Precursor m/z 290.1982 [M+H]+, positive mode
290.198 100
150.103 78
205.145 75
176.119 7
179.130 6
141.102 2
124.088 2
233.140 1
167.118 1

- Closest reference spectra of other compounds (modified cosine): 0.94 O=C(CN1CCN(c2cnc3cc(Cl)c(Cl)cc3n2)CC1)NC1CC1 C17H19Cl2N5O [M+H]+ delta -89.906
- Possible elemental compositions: C15H23N5O (+2.3 ppm), C13H28N3O2P (-3.4 ppm), C15H31NS2 (+3.9 ppm), C14H28ClN3O (-4.0 ppm); 8 CHNOPSFCl formulas within 10 ppm
- Molecular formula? C15H23N5O
- MS2 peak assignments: 205.145 C11H17N4+; 176.119 C10H14N3+; 150.103 C8H12N3+
- Substructures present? amide, tertiary amine, piperazine, pyrimidine
- Tentative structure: C=CCNC(=O)CN1CCN(c2ncc(C)c(C)n2)CC1
- Which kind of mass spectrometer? Bruker timsTOF Pro 2
- Collision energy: 20 eV
- Collision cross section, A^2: 176.8
